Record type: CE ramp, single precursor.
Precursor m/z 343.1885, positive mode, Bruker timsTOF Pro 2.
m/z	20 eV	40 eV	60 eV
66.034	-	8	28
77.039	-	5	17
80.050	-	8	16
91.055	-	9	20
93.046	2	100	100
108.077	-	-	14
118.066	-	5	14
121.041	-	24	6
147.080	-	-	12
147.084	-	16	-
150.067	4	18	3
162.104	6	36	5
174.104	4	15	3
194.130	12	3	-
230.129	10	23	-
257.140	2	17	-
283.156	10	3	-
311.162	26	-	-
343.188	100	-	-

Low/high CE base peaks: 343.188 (C17H23N6O2+) / 93.046 (C5H5N2+).
{"adduct": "[M+H]+", "fragments": "311.162 C16H19N6O+, 230.129 C13H16N3O+, 194.130 C10H16N3O+, 174.104 C10H12N3+, 162.104 C9H12N3+, 150.067 C7H8N3O+, 121.041 C6H5N2O+, 118.066 C8H8N+", "formula": "C17H22N6O2", "smiles": "COCc1n[nH]c(C2CN(C(=O)c3cc(C)ncn3)CC2C2CC2)n1"}
